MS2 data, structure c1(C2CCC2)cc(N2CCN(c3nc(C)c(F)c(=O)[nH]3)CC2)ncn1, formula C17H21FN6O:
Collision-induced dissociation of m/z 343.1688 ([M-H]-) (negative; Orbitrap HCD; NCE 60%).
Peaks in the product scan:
abundant, > 30 %: m/z 120.056 [C6H6N3-], 148.087, 168.057
less abundant, 5–30 %: m/z 67.030, 194.073
